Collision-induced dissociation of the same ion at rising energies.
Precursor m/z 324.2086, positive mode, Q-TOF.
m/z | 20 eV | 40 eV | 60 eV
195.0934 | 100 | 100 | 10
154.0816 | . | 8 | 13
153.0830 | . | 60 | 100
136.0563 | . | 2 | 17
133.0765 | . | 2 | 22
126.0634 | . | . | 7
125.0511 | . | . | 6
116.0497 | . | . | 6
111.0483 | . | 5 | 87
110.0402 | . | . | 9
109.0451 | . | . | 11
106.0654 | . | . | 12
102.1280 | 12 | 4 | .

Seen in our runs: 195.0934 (C10H12FN2O+) tops the low-energy scan, 153.0830 (C8H10FN2+) tops the high-energy scan.
ADDUCT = [M+H]+
FRAGMENTS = 195.0934 C10H12FN2O+, 153.0830 C8H10FN2+, 136.0563 C8H7FN+, 133.0765 C8H9N2+, 111.0483 C6H6FN+, 109.0451 C7H6F+, 106.0654 C7H8N+, 102.1280 C6H16N+
FORMULA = C17H26FN3O2
SMILES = CC(=O)Nc1cc(NC(C)C(=O)N(C(C)C)C(C)C)ccc1F
NAME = 2-[(3-acetamido-4-fluorophenyl)amino]-N,N-bis(propan-2-yl)propanamide
